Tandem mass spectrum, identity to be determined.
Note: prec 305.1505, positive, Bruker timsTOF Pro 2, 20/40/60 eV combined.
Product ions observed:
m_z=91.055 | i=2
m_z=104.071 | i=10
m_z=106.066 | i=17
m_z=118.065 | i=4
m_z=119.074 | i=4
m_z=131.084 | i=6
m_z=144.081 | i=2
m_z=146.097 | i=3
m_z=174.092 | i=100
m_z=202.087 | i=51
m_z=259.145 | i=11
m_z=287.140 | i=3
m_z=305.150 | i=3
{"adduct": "[M+H]+", "neutral_losses": "CH2O2 (formic acid (or H2O + CO)) to 259.145", "formula": "C16H20N2O4", "smiles": "CC(C)(NC(=O)Cc1ccc(N2CCCC2=O)cc1)C(=O)O"}
